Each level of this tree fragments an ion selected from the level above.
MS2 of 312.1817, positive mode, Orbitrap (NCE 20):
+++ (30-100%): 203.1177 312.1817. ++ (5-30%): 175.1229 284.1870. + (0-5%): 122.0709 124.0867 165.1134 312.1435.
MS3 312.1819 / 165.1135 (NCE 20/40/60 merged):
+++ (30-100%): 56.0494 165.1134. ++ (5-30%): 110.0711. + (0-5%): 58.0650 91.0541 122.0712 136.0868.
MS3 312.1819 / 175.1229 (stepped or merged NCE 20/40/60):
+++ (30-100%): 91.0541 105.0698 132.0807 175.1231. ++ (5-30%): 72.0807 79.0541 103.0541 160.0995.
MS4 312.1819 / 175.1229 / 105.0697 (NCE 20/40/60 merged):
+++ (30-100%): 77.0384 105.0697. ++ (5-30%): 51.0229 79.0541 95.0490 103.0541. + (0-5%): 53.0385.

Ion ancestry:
C17H22N5O+, minus C9H9NO gives C8H13N4+
C17H22N5O+, minus C6H7N3O gives C11H15N2+, minus C3H6N2 gives C8H9+
1. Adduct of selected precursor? [M+H]+
2. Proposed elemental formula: C17H21N5O
3. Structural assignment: O=C1CN(Cc2nnc3n2CCC3)CCN1Cc1ccccc1
